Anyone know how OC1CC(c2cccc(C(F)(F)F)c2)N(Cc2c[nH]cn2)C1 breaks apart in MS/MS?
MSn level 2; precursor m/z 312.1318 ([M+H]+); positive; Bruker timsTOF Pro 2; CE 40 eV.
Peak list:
30-100%:
81.045 [C4H5N2+], 214.085 [C11H11F3N+]
5-30%:
129.071, 174.071, 177.052 [C11H7F2+], 197.058 [C11H8F3+], 232.095 [C11H13F3NO+]
CCS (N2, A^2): 168.0
